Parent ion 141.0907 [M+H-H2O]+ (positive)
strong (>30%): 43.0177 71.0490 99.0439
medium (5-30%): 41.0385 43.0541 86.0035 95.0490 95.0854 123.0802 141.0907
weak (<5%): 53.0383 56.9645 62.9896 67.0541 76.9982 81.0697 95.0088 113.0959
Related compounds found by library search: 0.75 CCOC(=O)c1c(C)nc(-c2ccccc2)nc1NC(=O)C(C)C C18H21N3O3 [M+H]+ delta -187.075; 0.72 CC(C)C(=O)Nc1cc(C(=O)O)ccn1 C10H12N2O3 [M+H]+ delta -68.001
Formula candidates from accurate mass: C8H14O3 (-1.9 ppm)
Which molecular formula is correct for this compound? C8H14O3
Top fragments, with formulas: 99.0439 C5H7O2+, 71.0490 C4H7O+, 43.0541 C3H7+, 43.0177 C2H3O+, 41.0385 C3H5+
Structure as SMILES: CC(CC1CCCO1)C(=O)O
MS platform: Orbitrap ID-X
Which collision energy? NCE 20/30/60 merged
